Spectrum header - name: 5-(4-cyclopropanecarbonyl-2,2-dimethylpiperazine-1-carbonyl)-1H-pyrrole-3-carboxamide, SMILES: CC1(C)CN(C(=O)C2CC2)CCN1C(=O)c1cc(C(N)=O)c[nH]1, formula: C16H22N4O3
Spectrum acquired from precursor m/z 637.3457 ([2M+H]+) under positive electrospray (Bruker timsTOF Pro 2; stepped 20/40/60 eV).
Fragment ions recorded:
319.1763 100 C16H23N4O3+
302.1502 52 C16H20N3O3+
180.0777 18 C8H10N3O2+
251.1503 14 C12H19N4O2+
234.1243 13 C12H16N3O2+
216.1138 12 C12H14N3O+
183.1499 11 C10H19N2O+
233.1404 11 C12H17N4O+
163.0511 11 C8H7N2O2+
166.1234 8 C10H16NO+
637.3476 6
140.1077 6 C8H14NO+
112.0756 5 C6H10NO+
Ion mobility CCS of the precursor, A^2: 257.6
